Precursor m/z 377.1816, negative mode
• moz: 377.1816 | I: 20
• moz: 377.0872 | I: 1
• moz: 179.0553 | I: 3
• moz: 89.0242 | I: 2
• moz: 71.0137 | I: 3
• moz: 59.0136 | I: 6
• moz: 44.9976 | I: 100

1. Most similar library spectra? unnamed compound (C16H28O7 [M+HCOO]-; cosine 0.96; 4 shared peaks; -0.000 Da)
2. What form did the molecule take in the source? [M+HCOO]-
3. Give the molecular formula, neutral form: C16H28O7
4. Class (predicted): Terpene glycosides
5. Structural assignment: CC(C)=CCC(O)C(C)=CCOC1OC(CO)C(O)C(O)C1O
6. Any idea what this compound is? Rosiridin
7. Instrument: Orbitrap ID-X, MSn scans merged into one pseudo-MS2
8. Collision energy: stepped or merged NCE 15/20/40/60
